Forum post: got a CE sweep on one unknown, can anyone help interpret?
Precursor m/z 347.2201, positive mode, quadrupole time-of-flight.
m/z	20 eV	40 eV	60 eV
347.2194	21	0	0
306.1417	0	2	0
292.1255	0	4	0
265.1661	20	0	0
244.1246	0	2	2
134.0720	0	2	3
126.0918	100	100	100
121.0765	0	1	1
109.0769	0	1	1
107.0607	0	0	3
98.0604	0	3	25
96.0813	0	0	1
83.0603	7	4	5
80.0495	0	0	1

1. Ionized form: [M+H]+
2. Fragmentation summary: 265.1661 C13H21N4O2+; 126.0918 C7H12NO+; 98.0604 C5H8NO+
3. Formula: C17H26N6O2
4. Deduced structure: CCN1CCOC(CNC(=O)Cc2cnn(C)c2)C1c1nccn1C
